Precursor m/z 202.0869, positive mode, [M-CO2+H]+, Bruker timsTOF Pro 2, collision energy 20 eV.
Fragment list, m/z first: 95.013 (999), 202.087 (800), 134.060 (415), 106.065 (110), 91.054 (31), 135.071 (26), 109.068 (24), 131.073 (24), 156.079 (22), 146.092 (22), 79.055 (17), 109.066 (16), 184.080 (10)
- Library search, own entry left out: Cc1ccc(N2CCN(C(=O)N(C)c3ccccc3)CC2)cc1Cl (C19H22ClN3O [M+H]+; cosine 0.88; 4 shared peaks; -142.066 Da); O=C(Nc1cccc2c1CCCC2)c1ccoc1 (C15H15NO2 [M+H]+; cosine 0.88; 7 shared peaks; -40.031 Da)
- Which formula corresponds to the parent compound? C13H11NO4
- What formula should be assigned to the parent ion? C12H12NO2+
- How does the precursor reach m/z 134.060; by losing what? C4H4O
- SMILES: c1cc(C(=O)Nc2ccc(C(=O)O)c(C)c2)co1
- Name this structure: 4-(furan-3-amido)-2-methylbenzoic acid
